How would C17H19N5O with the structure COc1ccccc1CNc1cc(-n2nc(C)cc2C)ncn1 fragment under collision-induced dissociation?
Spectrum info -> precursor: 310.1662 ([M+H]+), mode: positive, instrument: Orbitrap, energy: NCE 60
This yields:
high, over 30%: [91.0539 / 121.0645]
mid, 5 to 30%: [93.0696 / 109.0645 / 119.0601]
low, up to 5%: [65.0383 / 95.0487 / 107.0490 / 202.1086]
